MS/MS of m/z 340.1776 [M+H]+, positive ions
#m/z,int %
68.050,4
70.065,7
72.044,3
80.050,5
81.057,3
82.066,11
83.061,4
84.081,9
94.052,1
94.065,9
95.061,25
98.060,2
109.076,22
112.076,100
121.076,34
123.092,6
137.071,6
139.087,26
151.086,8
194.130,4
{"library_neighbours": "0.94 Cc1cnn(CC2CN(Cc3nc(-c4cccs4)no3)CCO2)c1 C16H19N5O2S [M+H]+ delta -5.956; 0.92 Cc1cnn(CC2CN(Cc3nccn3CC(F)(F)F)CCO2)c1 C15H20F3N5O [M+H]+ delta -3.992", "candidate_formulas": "C18H21N5O2 (+2.4 ppm), C15H25ClF3N3 (+4.2 ppm), C13H22ClN9 (+4.9 ppm), C15H27F2NO3S (+6.9 ppm); 33 CHNOPSFCl formulas within 10 ppm", "formula": "C18H21N5O2", "name": "2-[(4-methyl-1H-pyrazol-1-yl)methyl]-4-[(5-phenyl-1,3,4-oxadiazol-2-yl)methyl]morpholine", "smiles": "C1C(Cn2cc(C)cn2)OCCN1Cc1nnc(-c2ccccc2)o1", "instrument": "Bruker timsTOF Pro 2", "collision_energy": "60 eV", "ccs": "181.2"}
